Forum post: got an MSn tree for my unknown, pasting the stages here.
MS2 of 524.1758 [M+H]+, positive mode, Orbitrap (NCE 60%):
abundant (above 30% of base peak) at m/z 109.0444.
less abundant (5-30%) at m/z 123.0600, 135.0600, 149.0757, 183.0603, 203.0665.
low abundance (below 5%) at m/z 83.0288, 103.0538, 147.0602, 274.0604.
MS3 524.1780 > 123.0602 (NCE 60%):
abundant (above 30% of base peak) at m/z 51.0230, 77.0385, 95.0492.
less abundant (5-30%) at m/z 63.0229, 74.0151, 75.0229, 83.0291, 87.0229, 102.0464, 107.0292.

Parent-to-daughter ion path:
C28H28ClF5NO+ -(C20H20ClF4NO)-> C8H8F+
Formula: C28H27ClF5NO
Smiles: OC1(c2ccc(Cl)c(C(F)(F)F)c2)CCN(CCCC(c2ccc(F)cc2)c2ccc(F)cc2)CC1
Name: Penfluridol
